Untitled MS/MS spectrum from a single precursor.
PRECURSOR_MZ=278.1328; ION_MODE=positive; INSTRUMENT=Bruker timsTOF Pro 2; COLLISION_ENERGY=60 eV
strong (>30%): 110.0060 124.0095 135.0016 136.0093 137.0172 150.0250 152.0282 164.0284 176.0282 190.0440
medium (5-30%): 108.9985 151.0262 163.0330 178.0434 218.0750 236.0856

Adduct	[M+H]+
Formula	C14H19N3OS
Smiles	CC(C)OC1CCCN(c2ncnc3sccc23)C1
